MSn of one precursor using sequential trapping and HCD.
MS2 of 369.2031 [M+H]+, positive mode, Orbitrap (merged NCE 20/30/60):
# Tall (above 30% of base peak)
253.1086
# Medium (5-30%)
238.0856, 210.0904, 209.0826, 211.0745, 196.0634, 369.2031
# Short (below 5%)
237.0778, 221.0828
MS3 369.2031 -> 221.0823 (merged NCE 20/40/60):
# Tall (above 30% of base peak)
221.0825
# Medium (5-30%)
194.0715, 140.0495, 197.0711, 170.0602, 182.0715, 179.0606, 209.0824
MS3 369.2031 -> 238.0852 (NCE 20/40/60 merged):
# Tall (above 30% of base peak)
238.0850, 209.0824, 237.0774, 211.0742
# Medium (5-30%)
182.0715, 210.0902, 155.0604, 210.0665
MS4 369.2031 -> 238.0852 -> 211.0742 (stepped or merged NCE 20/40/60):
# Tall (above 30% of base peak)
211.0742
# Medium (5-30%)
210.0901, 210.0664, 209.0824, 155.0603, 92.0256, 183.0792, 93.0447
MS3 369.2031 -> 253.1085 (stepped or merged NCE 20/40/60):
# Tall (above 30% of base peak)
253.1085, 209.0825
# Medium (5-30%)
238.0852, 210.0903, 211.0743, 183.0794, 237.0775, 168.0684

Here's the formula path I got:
C19H25N6O2+ -(C6H16N2O2)-> C13H9N4+
C19H25N6O2+ -(C5H12N2O)-> C14H13N4O+
1. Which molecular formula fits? C19H24N6O2
2. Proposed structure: COc1cccc(Nc2ncnn3ccc(CN4CCC(N)C(O)C4)c23)c1
